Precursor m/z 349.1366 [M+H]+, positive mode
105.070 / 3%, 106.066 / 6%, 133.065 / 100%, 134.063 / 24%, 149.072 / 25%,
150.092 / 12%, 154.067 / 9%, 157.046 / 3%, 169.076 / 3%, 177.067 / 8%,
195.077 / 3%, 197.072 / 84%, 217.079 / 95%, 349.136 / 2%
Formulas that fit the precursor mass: C20H22ClFO2 (+0.3 ppm), C13H16N8O4 (-0.4 ppm), C18H18F2N2O3 (+2.2 ppm); 84 CHNOPSFCl formulas within 10 ppm. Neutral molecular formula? C18H18F2N2O3. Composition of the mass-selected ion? C18H19F2N2O3+. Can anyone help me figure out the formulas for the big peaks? 217.079 C9H11F2N2O2+, 197.072 C9H10FN2O2+, 133.065 C9H9O+. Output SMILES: O=C(NCc1cccc(OC(F)F)c1)NC1c2ccccc2CC1O. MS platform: Bruker timsTOF Pro 2. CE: 20 eV. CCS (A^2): 172.9.
